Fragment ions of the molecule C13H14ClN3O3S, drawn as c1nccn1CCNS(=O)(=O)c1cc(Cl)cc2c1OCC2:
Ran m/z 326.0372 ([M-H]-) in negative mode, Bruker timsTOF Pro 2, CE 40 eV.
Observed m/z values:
67.0307 100
77.9648 4
108.0561 5
152.0027 6
153.0111 13
167.9972 7
231.9854 41
326.0364 7
